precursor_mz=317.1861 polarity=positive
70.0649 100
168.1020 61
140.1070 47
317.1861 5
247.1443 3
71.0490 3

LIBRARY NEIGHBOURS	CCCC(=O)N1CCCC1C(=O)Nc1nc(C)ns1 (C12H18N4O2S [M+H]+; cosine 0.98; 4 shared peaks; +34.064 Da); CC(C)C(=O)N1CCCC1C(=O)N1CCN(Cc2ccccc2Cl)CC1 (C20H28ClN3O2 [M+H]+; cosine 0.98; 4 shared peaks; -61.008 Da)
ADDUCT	[M+H]+
CANDIDATE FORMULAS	C18H24N2O3 (+0.4 ppm), C8H22F2N8O3 (+1.7 ppm), C13H27F3N2OS (-2.5 ppm), C13H25ClN6O (+3.1 ppm); 14 CHNOPSFCl formulas within 5 ppm
FORMULA	C18H24N2O3
DIAGNOSTIC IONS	70.0649 = pyrrolinium (proline/pyrrolidine immonium)
RDBE	8
SMILES	c1cccc2c1CC(NC(=O)C1CCCN1C(=O)CCC)CO2
INSTRUMENT	Orbitrap ID-X
COLLISION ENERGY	merged NCE 15/20/60
